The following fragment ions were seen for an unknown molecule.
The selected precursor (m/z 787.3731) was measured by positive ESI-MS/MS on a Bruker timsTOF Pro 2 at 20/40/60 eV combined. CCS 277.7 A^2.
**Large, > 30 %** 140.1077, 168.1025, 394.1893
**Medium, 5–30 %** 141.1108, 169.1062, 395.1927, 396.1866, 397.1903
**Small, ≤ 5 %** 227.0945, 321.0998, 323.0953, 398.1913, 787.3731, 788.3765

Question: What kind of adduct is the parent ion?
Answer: [2M+H]+
Question: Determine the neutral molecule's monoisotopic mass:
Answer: 393.1819
Question: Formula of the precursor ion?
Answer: C40H57Cl2N6O6+
Question: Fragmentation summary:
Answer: 394.1893 C20H29ClN3O3+; 321.0998 C16H18ClN2O3+; 168.1025 C9H14NO2+; 140.1077 C8H14NO+
Question: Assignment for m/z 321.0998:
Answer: C16H18ClN2O3+
Question: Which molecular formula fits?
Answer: C20H28ClN3O3
Question: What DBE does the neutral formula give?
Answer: 8
Question: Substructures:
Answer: amide; lactam; benzene ring; aryl chloride
Question: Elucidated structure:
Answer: CCN(CC)C(=O)c1ccc(NC(=O)C(C(C)C)N2CCCC2=O)cc1Cl
